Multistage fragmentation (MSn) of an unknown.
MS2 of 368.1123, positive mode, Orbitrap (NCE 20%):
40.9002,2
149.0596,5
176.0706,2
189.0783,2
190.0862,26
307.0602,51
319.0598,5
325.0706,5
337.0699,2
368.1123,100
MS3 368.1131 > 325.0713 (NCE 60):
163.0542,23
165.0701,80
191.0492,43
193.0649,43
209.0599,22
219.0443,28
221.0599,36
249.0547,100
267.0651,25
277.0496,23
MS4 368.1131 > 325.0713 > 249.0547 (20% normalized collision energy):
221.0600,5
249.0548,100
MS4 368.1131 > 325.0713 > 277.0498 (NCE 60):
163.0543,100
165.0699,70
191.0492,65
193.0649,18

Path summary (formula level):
C20H18NO6+ -(C2H5N)-> C18H13O6+ -(C2H4O3)-> C16H9O3+
C20H18NO6+ -(C2H5N)-> C18H13O6+ -(CH4O2)-> C17H9O4+
Which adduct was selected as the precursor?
[M+H]+
Which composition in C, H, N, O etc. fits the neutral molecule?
C20H17NO6
Chemical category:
Phthalide isoquinolines
Structure, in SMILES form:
CN1CCc2cc3c(cc2C1C1OC(=O)c2c1ccc1c2OCO1)OCO3
Exam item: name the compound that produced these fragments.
bicuculline
Has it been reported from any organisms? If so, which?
Fumaria parviflora, Fumaria vaillantii and 45 more
